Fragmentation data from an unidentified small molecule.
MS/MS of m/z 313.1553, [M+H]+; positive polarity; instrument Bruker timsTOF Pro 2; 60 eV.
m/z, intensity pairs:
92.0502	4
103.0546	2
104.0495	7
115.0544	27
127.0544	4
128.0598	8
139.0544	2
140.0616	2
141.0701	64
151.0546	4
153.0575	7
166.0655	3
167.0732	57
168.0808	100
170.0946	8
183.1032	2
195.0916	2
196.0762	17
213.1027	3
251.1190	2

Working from [M+H]+: M = 313.1553 - 1.0073 = 312.1480 Da.
Against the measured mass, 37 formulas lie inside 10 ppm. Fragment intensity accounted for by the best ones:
C18H20N2O3 +2.0 ppm, 92%
C16H17FN6 -5.9 ppm, 86%
C11H17FN8O2 +7.0 ppm, 91%
Fragment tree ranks C18H20N2O3 first (+2.0 ppm, RDBE 10).
Candidate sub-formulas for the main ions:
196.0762 C13H10NO+, loss of C5H11NO2
168.0808 C12H10N+, loss of C6H11NO3
167.0732 C12H9N+, loss of C6H12NO3
153.0575 C11H7N+, loss of C7H14NO3
151.0546 C12H7+, loss of C6H14N2O3
104.0495 C7H6N+, loss of C11H15NO3
92.0502 C6H6N+, loss of C12H15NO3
Final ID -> OCC1(NC(=O)c2ccc(-c3ccccc3)nc2C)CCOC1 | C18H20N2O3
